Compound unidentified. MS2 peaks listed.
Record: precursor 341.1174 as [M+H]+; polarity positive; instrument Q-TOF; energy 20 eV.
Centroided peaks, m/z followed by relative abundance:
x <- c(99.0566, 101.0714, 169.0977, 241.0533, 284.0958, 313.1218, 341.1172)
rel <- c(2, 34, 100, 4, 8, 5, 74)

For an [M+H]+ ion, the uncharged species has mass 341.1174 - 1.0073 = 340.1101 Da.
Taking C15H20N2O5S from the 82 candidates at 10 ppm (+2.4 ppm error, RDBE 7).
Sub-formulas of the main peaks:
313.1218 C14H21N2O4S+, loss of carbon monoxide (CO)
284.0958 C13H18NO4S+, loss of C2H3NO
241.0533 C11H13O4S+, loss of C4H8N2O
169.0977 C8H13N2O2+, loss of C7H8O3S
101.0714 C4H9N2O+, loss of C11H12O4S
Annotated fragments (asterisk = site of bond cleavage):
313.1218 *CN(CCN*)C(=O)CCCOc1ccc(S(C)(=O)=O)cc1
241.0533 *C(=O)CCCOc1ccc(S(C)(=O)=O)cc1
169.0977 *CCCC(=O)N1CCNC(=O)C1
101.0714 *N1CCNC(=O)C1
Answer: C15H20N2O5S, CS(=O)(=O)c1ccc(OCCCC(=O)N2CCNC(=O)C2)cc1
